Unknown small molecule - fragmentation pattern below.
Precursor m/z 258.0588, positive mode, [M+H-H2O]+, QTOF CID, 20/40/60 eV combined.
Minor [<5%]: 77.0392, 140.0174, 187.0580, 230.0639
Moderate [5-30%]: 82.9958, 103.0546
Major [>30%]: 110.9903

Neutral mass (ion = [M+H-H2O]+): 258.0588 + 17.0033 = 275.0621 Da.
Accurate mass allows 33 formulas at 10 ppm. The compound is C14H13NO3S (+1.7 ppm, 9 rings plus double bonds).
Which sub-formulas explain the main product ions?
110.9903 C5H3OS+, loss of C9H9NO
103.0546 C8H7+, loss of C6H5NO2S
82.9958 C4H3S+, loss of C10H9NO2
77.0392 C6H5+, loss of C8H7NO2S; phenyl
For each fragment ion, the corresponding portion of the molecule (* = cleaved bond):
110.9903 *C(=O)c1cccs1
103.0546 *CC(*)c1ccccc1
82.9958 *c1cccs1
77.0392 *c1ccccc1
The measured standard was 2-phenyl-3-[(thiophen-2-yl)formamido]propanoic acid (C14H13NO3S), SMILES O=C(NCC(C(=O)O)c1ccccc1)c1cccs1.
